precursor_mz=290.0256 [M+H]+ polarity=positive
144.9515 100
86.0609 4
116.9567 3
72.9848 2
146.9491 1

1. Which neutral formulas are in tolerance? C11H12ClNO4S (+2.7 ppm), C10H12NO5PS (+3.3 ppm), C14H9Cl2N3 (+3.4 ppm); 53 CHNOPSFCl formulas within 10 ppm
2. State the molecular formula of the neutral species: C11H12ClNO4S
3. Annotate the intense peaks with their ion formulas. 144.9515 C5H2ClOS+; 116.9567 C4H2ClS+; 86.0609 C4H8NO+
4. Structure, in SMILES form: O=C(O)CC1COCCN1C(=O)c1ccc(Cl)s1
5. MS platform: Bruker timsTOF Pro 2
6. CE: 40 eV
